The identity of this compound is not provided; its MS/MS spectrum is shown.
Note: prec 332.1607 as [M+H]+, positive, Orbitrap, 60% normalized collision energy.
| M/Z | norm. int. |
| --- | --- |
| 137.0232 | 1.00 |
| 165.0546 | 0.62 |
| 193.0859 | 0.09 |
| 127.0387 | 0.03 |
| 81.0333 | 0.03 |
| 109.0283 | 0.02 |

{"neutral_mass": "331.1532", "formula": "C17H21N3O4", "smiles": "CCOc1ccc(C(=O)NCCn2ncccc2=O)cc1OCC"}
